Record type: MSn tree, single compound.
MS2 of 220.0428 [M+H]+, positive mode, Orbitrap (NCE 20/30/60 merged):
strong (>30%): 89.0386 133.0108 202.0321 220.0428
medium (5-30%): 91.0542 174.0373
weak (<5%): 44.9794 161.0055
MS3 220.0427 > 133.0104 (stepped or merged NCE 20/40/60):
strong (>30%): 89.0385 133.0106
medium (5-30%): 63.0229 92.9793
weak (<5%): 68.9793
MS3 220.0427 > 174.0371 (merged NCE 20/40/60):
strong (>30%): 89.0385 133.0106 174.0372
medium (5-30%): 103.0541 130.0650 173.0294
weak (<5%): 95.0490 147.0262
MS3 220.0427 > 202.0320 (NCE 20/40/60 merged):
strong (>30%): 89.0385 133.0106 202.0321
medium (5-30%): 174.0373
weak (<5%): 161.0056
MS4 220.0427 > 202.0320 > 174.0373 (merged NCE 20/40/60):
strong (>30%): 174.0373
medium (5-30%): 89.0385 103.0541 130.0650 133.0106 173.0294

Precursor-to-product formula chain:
C11H10NO2S+ -(CH2O2)-> C10H8NS+
C11H10NO2S+ -(H2O)-> C11H8NOS+ -(CO)-> C10H8NS+
1. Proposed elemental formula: C11H9NO2S
2. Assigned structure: Cc1nc(-c2ccccc2)c(C(=O)O)s1
